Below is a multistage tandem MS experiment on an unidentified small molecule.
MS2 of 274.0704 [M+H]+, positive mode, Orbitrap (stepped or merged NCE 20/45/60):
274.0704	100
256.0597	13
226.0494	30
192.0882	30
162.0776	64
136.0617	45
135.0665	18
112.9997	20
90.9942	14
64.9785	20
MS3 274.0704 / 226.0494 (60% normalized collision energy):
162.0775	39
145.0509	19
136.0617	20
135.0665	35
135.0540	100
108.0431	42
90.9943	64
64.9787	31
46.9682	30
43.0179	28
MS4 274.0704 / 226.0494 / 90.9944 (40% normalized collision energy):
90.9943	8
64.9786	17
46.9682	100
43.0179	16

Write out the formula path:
C8H13N5O4P+, minus CH4O2 gives C7H9N5O2P+, minus C5H5N5 gives C2H4O2P+
Formula: C8H12N5O4P
Class: Organoheterocyclic compounds > Imidazopyrimidines > Purines and purine derivatives
Smiles: Nc1ncnc2c1ncn2CCOCP(=O)(O)O
Name: Adefovir
